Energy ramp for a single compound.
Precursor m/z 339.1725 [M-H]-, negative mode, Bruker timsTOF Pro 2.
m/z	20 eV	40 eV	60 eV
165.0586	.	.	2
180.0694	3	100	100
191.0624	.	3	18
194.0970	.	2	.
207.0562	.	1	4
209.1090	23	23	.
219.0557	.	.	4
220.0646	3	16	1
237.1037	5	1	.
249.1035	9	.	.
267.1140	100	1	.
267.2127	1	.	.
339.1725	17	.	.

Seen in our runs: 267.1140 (C16H15N2O2-) tops the low-energy scan, 180.0694 (C12H8N2-) tops the high-energy scan.
1. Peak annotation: 267.1140 C16H15N2O2-, 220.0646 C14H8N2O-, 209.1090 C14H13N2-, 191.0624 C13H7N2-, 180.0694 C12H8N2-
2. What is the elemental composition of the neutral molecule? C20H24N2O3
3. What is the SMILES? CCn1c2ccccc2c2cc(NC(=O)C(O)C(C)(O)CC)ccc21
4. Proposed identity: N-(9-ethyl-9H-carbazol-3-yl)-2,3-dihydroxy-3-methylpentanamide
